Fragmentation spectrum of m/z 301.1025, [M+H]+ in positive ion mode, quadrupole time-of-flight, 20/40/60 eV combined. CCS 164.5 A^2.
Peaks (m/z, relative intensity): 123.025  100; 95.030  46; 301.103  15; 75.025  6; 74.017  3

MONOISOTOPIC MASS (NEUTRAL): 300.0944. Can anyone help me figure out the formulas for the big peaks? 123.025 C7H4FO+; 95.030 C6H4F+. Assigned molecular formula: C13H17FN2O3S. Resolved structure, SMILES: CCNS(=O)(=O)C1CCN(C(=O)c2ccc(F)cc2)C1. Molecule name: N-ethyl-1-(4-fluorobenzoyl)pyrrolidine-3-sulfonamide.
